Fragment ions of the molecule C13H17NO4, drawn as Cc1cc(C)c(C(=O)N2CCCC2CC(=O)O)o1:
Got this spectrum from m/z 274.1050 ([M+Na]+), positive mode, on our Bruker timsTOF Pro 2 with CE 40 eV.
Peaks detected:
peak_mz,abundance,annotation
65.037,4,
72.047,10,C3H6NO+
94.062,4,C4H9NNa+
105.071,6,
107.084,8,
115.056,5,
123.044,100,C7H7O2+
134.056,4,
147.091,6,
151.082,5,
151.095,3,
CCS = 166.7
